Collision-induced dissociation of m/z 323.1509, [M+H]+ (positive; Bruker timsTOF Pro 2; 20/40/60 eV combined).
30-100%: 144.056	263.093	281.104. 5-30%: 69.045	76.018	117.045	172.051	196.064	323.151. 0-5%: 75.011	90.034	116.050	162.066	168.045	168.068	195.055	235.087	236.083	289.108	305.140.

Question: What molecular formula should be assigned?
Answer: C18H18N4O2
Question: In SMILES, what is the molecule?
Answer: CC(C)Oc1ccccc1NC(=O)c1cc(-n2cccn2)ccn1
